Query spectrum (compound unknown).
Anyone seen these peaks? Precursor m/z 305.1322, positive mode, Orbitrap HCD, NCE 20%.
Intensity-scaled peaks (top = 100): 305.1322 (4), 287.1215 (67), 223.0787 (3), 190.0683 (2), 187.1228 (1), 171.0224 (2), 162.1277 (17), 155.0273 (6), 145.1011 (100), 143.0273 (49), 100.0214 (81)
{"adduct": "[M+H]+", "neutral_losses": "H2O (water) to 287.1215", "formula": "C16H20N2O2S", "smiles": "CC(O)(CCc1ccccc1)CNC(=O)Nc1cccs1"}
